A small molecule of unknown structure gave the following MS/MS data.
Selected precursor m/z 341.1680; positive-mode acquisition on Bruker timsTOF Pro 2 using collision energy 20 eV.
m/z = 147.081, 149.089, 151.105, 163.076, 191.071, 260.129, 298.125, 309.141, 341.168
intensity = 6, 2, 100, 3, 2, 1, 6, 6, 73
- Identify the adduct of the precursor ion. [M+H]+
- Molecule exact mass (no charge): 340.1598
- Determine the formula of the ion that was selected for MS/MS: C17H23F2N2O3+
- Peak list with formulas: 309.141 C16H19F2N2O2+; 298.125 C15H18F2NO3+; 151.105 C6H13F2N2+
- What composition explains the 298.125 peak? C15H18F2NO3+
- Losses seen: CH4O (methanol) to 309.141
- From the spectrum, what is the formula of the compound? C17H22F2N2O3
- Calculate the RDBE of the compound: 7
- Functional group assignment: ester; amide; methoxy; tertiary amine; benzene ring; piperazine
- Tentative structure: c1(CCC(=O)N2CCN(CC(F)F)CC2)ccc(C(=O)OC)cc1
